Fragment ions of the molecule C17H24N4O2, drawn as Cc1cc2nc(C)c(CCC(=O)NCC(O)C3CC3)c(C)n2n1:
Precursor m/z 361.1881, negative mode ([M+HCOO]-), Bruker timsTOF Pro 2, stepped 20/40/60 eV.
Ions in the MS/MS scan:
Low abundance (below 5%): 172.088. Less abundant (5-30%): 160.088. Abundant (above 30% of base peak): 188.119, 315.183.
Collision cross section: 193.8
